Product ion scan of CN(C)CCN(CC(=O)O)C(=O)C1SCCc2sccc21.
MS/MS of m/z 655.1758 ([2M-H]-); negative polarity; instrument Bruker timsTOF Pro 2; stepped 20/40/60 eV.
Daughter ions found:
145.0978 474 C6H13N2O2-
152.9835 22 C7H5S2-
249.1070 64 C13H17N2OS-
283.0941 219 C13H19N2OS2-
327.0840 999 C14H19N2O3S2-
